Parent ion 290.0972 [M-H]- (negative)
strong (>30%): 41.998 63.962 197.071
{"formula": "C14H17N3O2S", "precursor_ion": "C14H16N3O2S-", "smiles": "CN(C)S(=O)(=O)c1ccc(NCc2ccccc2)nc1", "name": "6-(benzylamino)-N,N-dimethylpyridine-3-sulfonamide", "instrument": "Orbitrap ID-X", "collision_energy": "NCE 60%"}
